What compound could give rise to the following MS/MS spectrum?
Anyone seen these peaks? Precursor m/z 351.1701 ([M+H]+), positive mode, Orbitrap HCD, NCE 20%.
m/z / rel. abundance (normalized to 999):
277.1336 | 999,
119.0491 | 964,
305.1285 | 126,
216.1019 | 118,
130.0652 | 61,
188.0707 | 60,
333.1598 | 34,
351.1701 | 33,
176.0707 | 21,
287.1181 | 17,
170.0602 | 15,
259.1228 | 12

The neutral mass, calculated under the [M+H]+ assumption, is 351.1701 - 1.0073 = 350.1628 Da.
Even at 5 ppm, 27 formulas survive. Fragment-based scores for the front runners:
C21H22N2O3 -0.6 ppm, 99%
C16H23ClN6O +1.8 ppm, 98%
C15H23N6O2P +2.3 ppm, 99%
C14H19FN8O2 +3.8 ppm, 99%
Tie-break: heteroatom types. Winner C21H22N2O3 (-0.6 ppm, RDBE 12); runner-up C15H23N6O2P needs more element kinds.
Given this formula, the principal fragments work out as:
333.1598 C21H21N2O2+, loss of water (H2O)
305.1285 C19H17N2O2+, loss of ethanol (C2H6O)
277.1336 C18H17N2O+, loss of C3H6O2
216.1019 C13H14NO2+, loss of C8H9NO
188.0707 C11H10NO2+, loss of C10H13NO
130.0652 C9H8N+, loss of C12H15NO3; indolylmethyl (quinolinium)
119.0491 C8H7O+, loss of C13H16N2O2
Proposed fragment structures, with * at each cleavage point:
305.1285 *C(=O)C(Cc1c[nH]c2ccccc12)NC(=O)c1ccc(C)cc1
277.1336 *C(Cc1c[nH]c2ccccc12)NC(=O)c1ccc(C)cc1
216.1019 *C(Cc1c[nH]c2ccccc12)C(=O)OCC
130.0652 *Cc1c[nH]c2ccccc12
Which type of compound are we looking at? Benzoic acids and derivatives
The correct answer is ethyl 3-indol-3-yl-2-[(4-methylphenyl)carbonylamino]propanoate, C21H22N2O3, SMILES CCOC(=O)C(Cc1c[nH]c2ccccc12)NC(=O)c1ccc(C)cc1.
